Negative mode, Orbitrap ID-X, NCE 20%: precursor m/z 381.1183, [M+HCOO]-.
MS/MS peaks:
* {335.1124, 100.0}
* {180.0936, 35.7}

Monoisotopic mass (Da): 336.1198
Which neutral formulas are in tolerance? C12H21ClN4O5 (+0.1 ppm), C11H21FN6OS2 (-0.4 ppm), C16H15F3N4O (+0.9 ppm), C18H19ClF2N2 (-1.1 ppm), C9H22ClFN4O6 (-3.3 ppm); 34 CHNOPSFCl formulas within 5 ppm
Which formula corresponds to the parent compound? C16H15F3N4O
What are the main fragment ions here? 335.1124 C16H14F3N4O-, 180.0936 C9H11FN3-
Annotated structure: O=C(Nc1cc(F)cc(F)c1)N1CCN(c2ncccc2F)CC1
